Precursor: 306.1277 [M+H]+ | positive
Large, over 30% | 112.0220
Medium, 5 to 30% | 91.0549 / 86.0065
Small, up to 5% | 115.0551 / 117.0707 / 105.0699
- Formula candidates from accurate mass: C11H22ClF2NO4 (-0.4 ppm), C10H22F3N3S2 (-1.0 ppm), C15H19N3O2S (+2.1 ppm); 40 CHNOPSFCl formulas within 10 ppm
- Suggest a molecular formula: C15H19N3O2S
- Write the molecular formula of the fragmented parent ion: C15H20N3O2S+
- Assign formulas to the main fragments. 117.0707 C9H9+, 115.0551 C9H7+, 112.0220 C5H6NS+, 91.0549 C7H7+, 86.0065 C3H4NS+
- Putative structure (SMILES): CC(NC(=O)NC(CO)Cc1ccccc1)c1nccs1
- Instrument: Bruker timsTOF Pro 2
- Energy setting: 60 eV
- Collision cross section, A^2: 168.1
